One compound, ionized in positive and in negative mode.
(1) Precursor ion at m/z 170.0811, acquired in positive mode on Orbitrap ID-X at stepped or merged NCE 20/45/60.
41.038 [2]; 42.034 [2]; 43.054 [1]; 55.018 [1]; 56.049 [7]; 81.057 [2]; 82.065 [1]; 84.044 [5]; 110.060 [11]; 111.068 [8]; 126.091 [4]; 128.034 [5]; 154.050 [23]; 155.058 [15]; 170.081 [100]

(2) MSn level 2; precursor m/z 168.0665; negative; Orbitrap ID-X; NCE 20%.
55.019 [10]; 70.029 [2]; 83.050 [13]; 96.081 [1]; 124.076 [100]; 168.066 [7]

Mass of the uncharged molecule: 169.0738 from 170.0811 as [M+H]+, 169.0738 from 168.0665 as [M-H]-.
FORMULA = C8H11NO3
FRAGMENTS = from the [M-H]- precursor, 124.076 C7H10NO-
SMILES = Cc1nc(C(C)C)oc1C(=O)O
